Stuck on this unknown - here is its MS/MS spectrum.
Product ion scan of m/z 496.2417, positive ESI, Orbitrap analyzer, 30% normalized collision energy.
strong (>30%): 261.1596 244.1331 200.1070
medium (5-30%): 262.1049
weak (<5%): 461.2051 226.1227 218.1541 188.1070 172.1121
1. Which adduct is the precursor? [M+H]+
2. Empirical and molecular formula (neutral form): C25H32F3N3O4
3. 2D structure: CC(Cc1cc2c(c(C(N)=O)c1)N(CCCO)CC2)NCCOc1ccccc1OCC(F)(F)F
4. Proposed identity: Silodosin
